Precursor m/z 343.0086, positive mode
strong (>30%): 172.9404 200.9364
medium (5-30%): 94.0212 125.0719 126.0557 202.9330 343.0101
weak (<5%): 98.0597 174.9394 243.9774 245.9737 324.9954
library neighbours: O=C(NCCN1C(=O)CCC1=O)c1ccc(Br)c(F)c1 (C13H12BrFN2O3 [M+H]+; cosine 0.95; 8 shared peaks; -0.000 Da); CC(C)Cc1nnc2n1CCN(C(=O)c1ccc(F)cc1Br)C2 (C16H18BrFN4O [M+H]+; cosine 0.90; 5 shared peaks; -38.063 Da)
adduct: [M+H]+
formula: C13H12BrFN2O3
rdbe: 8
smiles: O=C(NCCN1C(=O)CCC1=O)c1cc(Br)ccc1F
name: 5-bromo-N-[2-(2,5-dioxopyrrolidin-1-yl)ethyl]-2-fluorobenzamide
instrument: Bruker timsTOF Pro 2
collision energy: stepped 20/40/60 eV
ccs: 167.1
